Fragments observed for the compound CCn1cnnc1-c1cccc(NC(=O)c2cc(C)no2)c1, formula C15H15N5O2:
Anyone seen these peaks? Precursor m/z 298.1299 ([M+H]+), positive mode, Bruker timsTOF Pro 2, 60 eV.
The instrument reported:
+++ [> 30 %]: m/z 187.0618 [C9H7N4O+] 145.0401 144.0561 [C8H6N3+] 133.0634 132.0558 117.0449 90.0339 [C6H4N+] 82.0284 [C4H4NO+]
